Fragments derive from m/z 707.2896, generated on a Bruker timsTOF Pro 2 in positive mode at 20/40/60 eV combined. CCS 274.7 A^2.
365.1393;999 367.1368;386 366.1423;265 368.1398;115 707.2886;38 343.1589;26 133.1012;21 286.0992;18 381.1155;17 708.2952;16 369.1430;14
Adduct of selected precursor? [2M+Na]+
Neutral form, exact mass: 342.1499
Formula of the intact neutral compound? C20H23ClN2O
Proposed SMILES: Cc1cc(C)c(CNc2ccc(C(=O)NC3CC3)c(Cl)c2)c(C)c1
